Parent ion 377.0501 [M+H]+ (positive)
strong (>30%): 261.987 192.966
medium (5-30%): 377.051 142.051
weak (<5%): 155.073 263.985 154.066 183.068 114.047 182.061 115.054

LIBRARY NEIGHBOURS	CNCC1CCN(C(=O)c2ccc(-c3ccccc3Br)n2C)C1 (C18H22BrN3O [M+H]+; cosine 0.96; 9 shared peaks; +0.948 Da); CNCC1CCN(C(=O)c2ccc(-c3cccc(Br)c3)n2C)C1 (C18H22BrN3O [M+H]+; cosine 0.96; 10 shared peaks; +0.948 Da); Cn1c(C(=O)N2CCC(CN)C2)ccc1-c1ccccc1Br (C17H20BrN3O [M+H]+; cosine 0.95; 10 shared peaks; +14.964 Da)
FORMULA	C17H17BrN2O3
SMILES	Cn1c(C(=O)N2CCC(C(=O)O)C2)ccc1-c1cccc(Br)c1
INSTRUMENT	Bruker timsTOF Pro 2
COLLISION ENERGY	20/40/60 eV combined
CCS	183.6
